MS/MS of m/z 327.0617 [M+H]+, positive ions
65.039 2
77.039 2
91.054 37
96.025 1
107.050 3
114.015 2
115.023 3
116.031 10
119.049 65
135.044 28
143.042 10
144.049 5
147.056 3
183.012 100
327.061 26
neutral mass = 326.0537
formula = C14H12F2N2O3S
smiles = CN(c1ncc(F)cc1F)S(=O)(=O)c1ccc2c(c1)CCO2
name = N-(3,5-difluoropyridin-2-yl)-N-methyl-2,3-dihydro-1-benzofuran-5-sulfonamide
instrument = Bruker timsTOF Pro 2
collision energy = 20/40/60 eV combined
